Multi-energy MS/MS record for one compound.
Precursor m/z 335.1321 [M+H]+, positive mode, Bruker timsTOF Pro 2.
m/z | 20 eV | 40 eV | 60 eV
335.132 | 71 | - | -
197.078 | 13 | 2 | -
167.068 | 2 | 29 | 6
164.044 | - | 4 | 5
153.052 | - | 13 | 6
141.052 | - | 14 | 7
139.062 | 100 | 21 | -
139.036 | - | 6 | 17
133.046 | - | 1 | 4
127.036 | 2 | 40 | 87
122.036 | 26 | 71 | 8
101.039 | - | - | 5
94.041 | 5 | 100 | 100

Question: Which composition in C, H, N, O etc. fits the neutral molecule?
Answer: C16H16F2N4O2
Question: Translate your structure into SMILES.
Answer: Nc1nccnc1C(=O)NC1(c2ccc(F)cc2F)CCOCC1
